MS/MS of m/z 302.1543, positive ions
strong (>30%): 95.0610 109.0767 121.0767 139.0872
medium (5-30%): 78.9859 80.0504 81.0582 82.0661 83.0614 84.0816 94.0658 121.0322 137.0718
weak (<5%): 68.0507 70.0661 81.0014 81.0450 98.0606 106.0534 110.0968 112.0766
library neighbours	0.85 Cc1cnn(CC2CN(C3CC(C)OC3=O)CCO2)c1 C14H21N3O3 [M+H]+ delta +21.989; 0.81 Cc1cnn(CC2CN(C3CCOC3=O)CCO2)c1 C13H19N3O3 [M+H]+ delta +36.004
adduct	[M+H]+
neutral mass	301.1460
formula	C13H23N3O3S
groups	sulfone; tertiary amine; morpholine; pyrazole
smiles	Cc1cnn(CC2CN(CCCS(C)(=O)=O)CCO2)c1
instrument	Bruker timsTOF Pro 2
collision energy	60 eV
ccs	169.2
